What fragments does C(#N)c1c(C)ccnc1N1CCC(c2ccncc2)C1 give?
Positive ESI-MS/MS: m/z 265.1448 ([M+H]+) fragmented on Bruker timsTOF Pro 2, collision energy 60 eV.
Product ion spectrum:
77.040 15
79.043 19
80.050 18
90.034 31
91.055 23
92.050 30
93.058 52
103.055 12
104.050 41
106.066 21
117.045 52
117.058 46
118.065 100
120.081 64
132.081 15
146.072 22
